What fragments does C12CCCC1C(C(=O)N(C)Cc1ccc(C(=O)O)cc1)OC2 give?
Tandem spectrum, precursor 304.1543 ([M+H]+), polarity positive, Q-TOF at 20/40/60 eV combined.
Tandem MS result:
77.039 22
79.055 3
81.070 3
91.054 17
93.070 30
107.049 59
111.081 60
135.044 94
140.107 2
166.087 5
168.102 5
304.155 100
CCS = 171.9
